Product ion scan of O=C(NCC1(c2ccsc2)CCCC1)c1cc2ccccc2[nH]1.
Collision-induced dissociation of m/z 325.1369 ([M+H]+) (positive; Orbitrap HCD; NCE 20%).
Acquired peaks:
> 30 %: 118.065, 144.044, 161.071, 325.135
5–30 %: 97.010, 130.065, 165.073, 182.099, 208.079
≤ 5 %: 81.070, 147.080, 173.071, 241.133
